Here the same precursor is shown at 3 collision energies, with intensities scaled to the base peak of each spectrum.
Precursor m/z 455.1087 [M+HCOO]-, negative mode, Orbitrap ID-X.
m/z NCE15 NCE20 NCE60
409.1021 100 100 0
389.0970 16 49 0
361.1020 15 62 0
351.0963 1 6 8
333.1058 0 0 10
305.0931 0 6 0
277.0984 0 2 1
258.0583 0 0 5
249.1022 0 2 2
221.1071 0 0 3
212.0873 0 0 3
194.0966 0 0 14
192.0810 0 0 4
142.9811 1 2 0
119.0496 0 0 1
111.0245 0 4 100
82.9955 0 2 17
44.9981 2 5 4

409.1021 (C22H18FN2O3S-) is most intense at low collision energy but is overtaken by 111.0245 (C9H3-) at high collision energy.
Question: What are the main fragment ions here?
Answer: 409.1021 C22H18FN2O3S-; 389.0970 C22H17N2O3S-; 361.1020 C21H17N2O2S-; 194.0966 C14H12N-; 111.0245 C9H3-; 82.9955 C4H3S-
Question: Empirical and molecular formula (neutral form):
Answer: C22H19FN2O3S
Question: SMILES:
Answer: C(=O)(c1cccs1)N1CCc2ccc(NC(=O)COc3ccccc3F)cc2C1
